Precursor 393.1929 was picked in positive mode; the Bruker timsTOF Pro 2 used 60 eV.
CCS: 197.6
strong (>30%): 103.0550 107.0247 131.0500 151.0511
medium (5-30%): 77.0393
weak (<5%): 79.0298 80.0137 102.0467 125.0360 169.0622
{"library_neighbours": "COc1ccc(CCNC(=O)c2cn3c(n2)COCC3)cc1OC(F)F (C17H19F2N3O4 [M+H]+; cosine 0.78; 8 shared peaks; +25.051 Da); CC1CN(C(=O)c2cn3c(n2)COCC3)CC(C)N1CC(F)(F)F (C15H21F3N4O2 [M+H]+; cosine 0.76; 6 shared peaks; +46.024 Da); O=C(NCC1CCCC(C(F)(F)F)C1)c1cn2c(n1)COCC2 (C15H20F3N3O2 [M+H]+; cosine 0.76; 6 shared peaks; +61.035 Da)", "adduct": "[M+H]+", "formula": "C22H24N4O3", "precursor_ion": "C22H25N4O3+", "diagnostic_ions": "77.0393 = phenyl", "smiles": "C=Cc1ccc(C(=O)N2CC3CCC2CN3C(=O)c2cn3c(n2)COCC3)cc1"}
